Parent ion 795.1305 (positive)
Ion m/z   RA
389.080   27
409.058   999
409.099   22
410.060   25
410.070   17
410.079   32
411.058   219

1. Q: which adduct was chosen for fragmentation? [2M+Na]+
2. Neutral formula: C19H16Cl2N4O
3. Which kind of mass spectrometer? Bruker timsTOF Pro 2
4. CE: stepped 20/40/60 eV
5. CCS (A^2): 266.8
